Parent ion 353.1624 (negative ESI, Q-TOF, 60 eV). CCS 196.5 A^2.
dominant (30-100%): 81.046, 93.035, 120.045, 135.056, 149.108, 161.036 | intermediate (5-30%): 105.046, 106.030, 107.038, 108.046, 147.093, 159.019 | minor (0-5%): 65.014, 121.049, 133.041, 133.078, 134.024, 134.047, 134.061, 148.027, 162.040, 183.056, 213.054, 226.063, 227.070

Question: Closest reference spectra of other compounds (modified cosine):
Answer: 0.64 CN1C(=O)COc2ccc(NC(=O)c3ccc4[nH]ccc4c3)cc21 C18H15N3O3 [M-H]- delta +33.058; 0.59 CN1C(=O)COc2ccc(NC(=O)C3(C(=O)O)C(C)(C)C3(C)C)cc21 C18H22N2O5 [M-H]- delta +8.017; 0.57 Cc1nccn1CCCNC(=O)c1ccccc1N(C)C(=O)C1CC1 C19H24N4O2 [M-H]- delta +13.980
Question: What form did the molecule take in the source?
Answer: [M-H]-
Question: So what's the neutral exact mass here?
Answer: 354.1692
Question: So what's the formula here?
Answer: C19H22N4O3
Question: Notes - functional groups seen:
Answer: amide, lactam, benzene ring, pyrazole
Question: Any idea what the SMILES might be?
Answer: c1(C)c(C(=O)Nc2ccc3c(c2)N(C)C(=O)CO3)cnn1C1CCCC1
